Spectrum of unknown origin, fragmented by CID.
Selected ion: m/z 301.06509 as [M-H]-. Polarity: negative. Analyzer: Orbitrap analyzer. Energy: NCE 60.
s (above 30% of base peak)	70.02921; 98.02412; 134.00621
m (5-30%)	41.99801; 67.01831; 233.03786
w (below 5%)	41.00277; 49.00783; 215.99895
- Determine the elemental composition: C15H14N2O3S
- Tentative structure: CC(O)(CNC(=O)c1ccc2ncsc2c1)c1ccco1
